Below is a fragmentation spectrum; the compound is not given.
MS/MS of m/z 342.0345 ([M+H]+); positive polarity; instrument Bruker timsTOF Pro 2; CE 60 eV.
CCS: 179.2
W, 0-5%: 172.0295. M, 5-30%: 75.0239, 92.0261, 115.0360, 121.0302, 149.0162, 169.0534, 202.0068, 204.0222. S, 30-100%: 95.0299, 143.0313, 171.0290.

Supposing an [M+H]+ ion, M works out to 342.0345 - 1.0073 = 341.0272 Da.
Elemental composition C15H10ClF2NO4 (+1.7 ppm, RDBE 10), picked from 113 formulas within 10 ppm.
Observed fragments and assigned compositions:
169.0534 C8H8FNO2+, loss of C7H3ClFO2
143.0313 C7H5F2O+, loss of C8H6ClNO3
115.0360 C6H5F2+, loss of C9H6ClNO4
Each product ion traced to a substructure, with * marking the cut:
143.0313 *c1cccc(OC(F)F)c1
Structure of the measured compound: 2-chloro-5-[3-(difluoromethoxy)benzamido]benzoic acid, C15H10ClF2NO4, O=C(Nc1ccc(Cl)c(C(=O)O)c1)c1cccc(OC(F)F)c1.
